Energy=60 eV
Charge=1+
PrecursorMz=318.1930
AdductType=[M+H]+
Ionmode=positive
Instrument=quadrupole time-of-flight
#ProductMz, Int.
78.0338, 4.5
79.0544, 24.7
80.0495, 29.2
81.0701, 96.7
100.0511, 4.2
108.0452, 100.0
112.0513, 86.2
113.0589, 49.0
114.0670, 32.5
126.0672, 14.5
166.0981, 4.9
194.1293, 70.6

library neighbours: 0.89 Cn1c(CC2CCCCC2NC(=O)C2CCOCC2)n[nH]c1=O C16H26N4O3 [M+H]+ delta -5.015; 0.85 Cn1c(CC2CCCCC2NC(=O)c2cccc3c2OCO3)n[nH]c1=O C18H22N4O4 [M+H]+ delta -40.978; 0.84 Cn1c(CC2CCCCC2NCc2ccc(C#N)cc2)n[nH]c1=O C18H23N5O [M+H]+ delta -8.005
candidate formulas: C16H23N5O2 (+1.7 ppm), C13H24FN5O3 (-1.9 ppm), C13H27ClF3N3 (+3.7 ppm), C11H24ClN9 (+4.4 ppm), C10H25F2N5O4 (-5.5 ppm); 15 CHNOPSFCl formulas within 10 ppm
formula: C16H23N5O2
fragments: 194.1293 C10H16N3O+, 126.0672 C5H8N3O+, 114.0670 C4H8N3O+, 112.0513 C4H6N3O+, 108.0452 C6H6NO+, 81.0701 C6H9+, 80.0495 C5H6N+, 79.0544 C6H7+
smiles: Cc1cc[nH]c1C(=O)NC1CCCCC1Cc1n[nH]c(=O)n1C
